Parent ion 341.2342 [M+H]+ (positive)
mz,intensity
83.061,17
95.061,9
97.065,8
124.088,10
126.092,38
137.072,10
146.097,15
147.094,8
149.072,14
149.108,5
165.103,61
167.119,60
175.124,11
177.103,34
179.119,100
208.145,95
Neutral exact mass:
340.2263
Assigned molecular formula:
C20H28N4O
What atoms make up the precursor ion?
C20H29N4O+
Fragment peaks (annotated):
208.145 C11H18N3O+; 179.119 C10H15N2O+; 177.103 C10H13N2O+; 167.119 C9H15N2O+; 165.103 C9H13N2O+; 146.097 C10H12N+; 126.092 C7H12NO+; 83.061 C4H7N2+
Annotation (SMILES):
Cn1ccnc1C1OCCCC1CNCC1(c2ccccn2)CCC1
Compound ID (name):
{[(2R,3S)-2-(1-methyl-1H-imidazol-2-yl)oxan-3-yl]methyl}({[1-(pyridin-2-yl)cyclobutyl]methyl})amine
MS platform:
Bruker timsTOF Pro 2
Energy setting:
40 eV
CCS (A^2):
182.6
